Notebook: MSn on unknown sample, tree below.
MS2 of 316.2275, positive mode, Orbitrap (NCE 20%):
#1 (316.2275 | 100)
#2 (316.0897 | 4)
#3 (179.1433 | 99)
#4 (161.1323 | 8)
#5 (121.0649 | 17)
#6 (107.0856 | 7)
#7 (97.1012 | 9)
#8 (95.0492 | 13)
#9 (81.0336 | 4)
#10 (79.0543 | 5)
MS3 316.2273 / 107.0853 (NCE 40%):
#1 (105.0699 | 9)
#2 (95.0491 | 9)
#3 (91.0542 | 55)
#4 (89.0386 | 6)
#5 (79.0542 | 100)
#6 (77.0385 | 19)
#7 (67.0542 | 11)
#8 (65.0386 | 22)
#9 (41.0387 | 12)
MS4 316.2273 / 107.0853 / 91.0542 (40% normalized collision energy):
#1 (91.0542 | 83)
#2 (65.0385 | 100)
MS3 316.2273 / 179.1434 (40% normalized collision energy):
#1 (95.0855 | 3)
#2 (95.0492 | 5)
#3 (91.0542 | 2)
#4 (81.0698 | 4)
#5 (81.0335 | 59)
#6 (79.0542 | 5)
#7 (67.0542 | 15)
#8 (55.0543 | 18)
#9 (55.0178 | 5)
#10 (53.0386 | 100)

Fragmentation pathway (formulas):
C20H30NO2+, minus C12H19NO2 gives C8H11+, minus CH4 gives C7H7+
C20H30NO2+, minus C8H11NO gives C12H19O+
adduct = [M+H]+
formula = C20H29NO2
class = Benzenoids > Phenols > 1-hydroxy-2-unsubstituted benzenoids
smiles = CCCCCCCC=CC=CC(=O)NCCc1ccc(O)cc1
name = (2E,4E)-N-[2-(4-hydroxyphenyl)ethyl]dodeca-2,4-dienamide
reported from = Anacyclus pyrethrum
